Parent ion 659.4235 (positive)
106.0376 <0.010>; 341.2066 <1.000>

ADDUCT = [2M+Na]+
FORMULA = C16H26N6O
FRAGMENTS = 341.2066 C16H26N6NaO+
SMILES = COC1CC(c2nncn2C)N(Cc2cnn(CC(C)C)c2)C1
INSTRUMENT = Bruker timsTOF Pro 2
COLLISION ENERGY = 40 eV
CCS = 254.1
